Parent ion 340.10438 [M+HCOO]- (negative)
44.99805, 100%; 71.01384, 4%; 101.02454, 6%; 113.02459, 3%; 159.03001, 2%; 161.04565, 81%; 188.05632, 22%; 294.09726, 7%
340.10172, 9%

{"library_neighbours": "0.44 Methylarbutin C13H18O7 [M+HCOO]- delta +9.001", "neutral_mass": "295.1056", "candidate_formulas": "C10H14ClN9 (+0.4 ppm), C11H18FNO7 (-1.9 ppm), C14H17NO6 (+2.0 ppm); 15 CHNOPSFCl formulas within 5 ppm", "formula": "C14H17NO6", "diagnostic_ions": "113.02459 = hexuronic-acid or hexose ring fragment", "class": "Organic oxygen compounds > Organooxygen compounds > Carbohydrates and carbohydrate conjugates", "name": "Prulaurasin", "smiles": "N#CC(OC1OC(CO)C(O)C(O)C1O)c1ccccc1", "instrument": "Orbitrap ID-X", "collision_energy": "NCE 15%"}
